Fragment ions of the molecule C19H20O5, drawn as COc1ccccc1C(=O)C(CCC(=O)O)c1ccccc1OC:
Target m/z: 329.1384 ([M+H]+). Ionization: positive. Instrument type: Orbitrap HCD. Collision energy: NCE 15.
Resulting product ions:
Mid-size peaks (5 to 30%) at m/z 135.0440; 203.0701; 283.1328; 293.1171.
Big peaks (over 30%) at m/z 175.0753; 265.1220; 311.1274.
